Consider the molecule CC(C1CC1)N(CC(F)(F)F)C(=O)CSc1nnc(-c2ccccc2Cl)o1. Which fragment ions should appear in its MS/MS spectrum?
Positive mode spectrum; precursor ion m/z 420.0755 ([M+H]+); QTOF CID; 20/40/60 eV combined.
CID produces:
mz,intensity
111.000,170
138.995,475
151.006,185
179.001,406
352.013,999
420.076,443
Collision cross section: 192.6
